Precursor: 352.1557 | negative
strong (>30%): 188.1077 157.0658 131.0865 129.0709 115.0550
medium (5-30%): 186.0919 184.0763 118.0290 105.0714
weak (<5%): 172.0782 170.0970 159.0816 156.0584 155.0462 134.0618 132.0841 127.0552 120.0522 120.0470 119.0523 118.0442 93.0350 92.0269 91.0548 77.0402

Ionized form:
[M-H]-
Candidate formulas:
C13H25ClFN5O3 (-0.1 ppm), C21H23NO4 (+0.8 ppm), C19H28FNS2 (-4.9 ppm), C17H19N7O2 (+8.4 ppm); 49 CHNOPSFCl formulas within 10 ppm
Which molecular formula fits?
C21H23NO4
Top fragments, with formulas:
188.1077 C12H14NO-; 186.0919 C12H12NO-; 184.0763 C12H10NO-; 157.0658 C11H9O-; 131.0865 C10H11-; 129.0709 C10H9-; 115.0550 C9H7-; 105.0714 C8H9-
Which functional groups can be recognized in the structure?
carboxylic acid; amide; benzene ring
Structural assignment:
Cc1ccccc1C1CC1C(=O)N(C)Cc1ccc(OCC(=O)O)cc1
Compound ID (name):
rac-2-[4-({N-methyl-1-[(1R,2R)-2-(2-methylphenyl)cyclopropyl]formamido}methyl)phenoxy]acetic acid
Which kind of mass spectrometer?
Bruker timsTOF Pro 2
Collision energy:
60 eV
Collision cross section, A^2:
185.9
